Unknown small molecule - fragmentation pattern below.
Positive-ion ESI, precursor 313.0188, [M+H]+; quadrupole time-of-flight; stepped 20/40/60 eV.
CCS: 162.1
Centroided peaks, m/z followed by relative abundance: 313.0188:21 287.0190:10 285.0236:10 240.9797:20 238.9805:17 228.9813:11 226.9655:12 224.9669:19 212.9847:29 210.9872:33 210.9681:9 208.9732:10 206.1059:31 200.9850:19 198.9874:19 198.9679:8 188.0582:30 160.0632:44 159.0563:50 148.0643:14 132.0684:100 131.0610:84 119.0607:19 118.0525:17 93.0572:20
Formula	C12H13BrN2O3
Smiles	CCOCC(=O)N1CC(=O)Nc2cc(Br)ccc21
